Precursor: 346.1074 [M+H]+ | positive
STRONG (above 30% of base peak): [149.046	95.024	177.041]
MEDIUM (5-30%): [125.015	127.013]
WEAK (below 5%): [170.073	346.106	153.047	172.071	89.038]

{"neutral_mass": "345.0993", "formula": "C16H16ClN5O2", "precursor_ion": "C16H17ClN5O2+", "diagnostic_ions": "125.015 = chlorobenzyl", "smiles": "c1cc2c(=O)n(CC(=O)NC(C)Cc3cccc(Cl)c3)ncn2n1", "instrument": "Bruker timsTOF Pro 2", "collision_energy": "20/40/60 eV combined", "ccs": "169.2"}
